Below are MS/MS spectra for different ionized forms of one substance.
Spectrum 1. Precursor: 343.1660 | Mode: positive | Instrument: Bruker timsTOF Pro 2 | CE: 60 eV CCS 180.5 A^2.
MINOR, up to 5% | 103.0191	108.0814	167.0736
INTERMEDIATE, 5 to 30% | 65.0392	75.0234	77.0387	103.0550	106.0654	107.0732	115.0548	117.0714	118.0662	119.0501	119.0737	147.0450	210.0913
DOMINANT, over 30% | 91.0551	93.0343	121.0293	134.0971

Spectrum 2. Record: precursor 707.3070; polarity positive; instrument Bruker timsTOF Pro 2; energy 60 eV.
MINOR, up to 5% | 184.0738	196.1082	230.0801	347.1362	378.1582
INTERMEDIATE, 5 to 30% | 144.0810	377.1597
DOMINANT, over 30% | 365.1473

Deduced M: 342.1587 from 343.1660 as [M+H]+; 342.1589 from 707.3070 as [2M+Na]+.
1. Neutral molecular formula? C19H22N2O4
2. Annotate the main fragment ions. from the [2M+Na]+ precursor, 365.1473 C19H22N2NaO4+; 144.0810 C10H10N+
3. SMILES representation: c1ccc(C(=O)NCCO)cc1OC(C)C(=O)Nc1cccc(C)c1
